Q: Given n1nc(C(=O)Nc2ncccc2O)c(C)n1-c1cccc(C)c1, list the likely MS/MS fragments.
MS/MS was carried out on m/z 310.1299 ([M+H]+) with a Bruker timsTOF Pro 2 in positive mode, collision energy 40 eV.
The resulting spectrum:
mz,intensity,formula
91.055,633,C7H7+
94.029,299,C5H4NO+
121.040,318,C6H5N2O+
132.082,950,
144.082,999,
147.057,272,
172.088,521,C10H10N3+
175.051,509,
CCS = 177.5
